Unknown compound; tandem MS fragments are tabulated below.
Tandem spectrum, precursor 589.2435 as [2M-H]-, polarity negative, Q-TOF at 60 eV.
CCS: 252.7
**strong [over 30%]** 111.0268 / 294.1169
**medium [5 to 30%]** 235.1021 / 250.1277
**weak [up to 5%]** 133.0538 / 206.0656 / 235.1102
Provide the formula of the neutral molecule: C15H21NO3S. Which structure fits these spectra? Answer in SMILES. Cc1scc(C(=O)N2CCCC(CCC(=O)O)C2)c1C. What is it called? 3-[1-(4,5-dimethylthiophene-3-carbonyl)piperidin-3-yl]propanoic acid.
